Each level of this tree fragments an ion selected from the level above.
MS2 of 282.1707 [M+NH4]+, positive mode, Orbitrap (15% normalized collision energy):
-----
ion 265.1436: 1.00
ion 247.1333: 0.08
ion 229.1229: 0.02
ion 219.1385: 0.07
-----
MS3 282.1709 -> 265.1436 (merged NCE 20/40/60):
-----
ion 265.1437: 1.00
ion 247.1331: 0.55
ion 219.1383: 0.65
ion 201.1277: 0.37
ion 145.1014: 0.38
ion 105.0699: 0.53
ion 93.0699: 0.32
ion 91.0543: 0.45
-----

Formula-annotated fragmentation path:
C15H24NO4+ -(H3N)-> C15H21O4+
From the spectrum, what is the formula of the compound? C15H20O4
Structural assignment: C=C1C(=O)OCC1CC=C(C)CC1CC(C)C(=O)O1
Which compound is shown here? (4R)-3-methylidene-4-[(E)-3-methyl-4-(4-methyl-5-oxooxolan-2-yl)but-2-enyl]oxolan-2-one
Reported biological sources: Anthemis pseudocotula, Anthemis indurata, Anthemis cotula and others
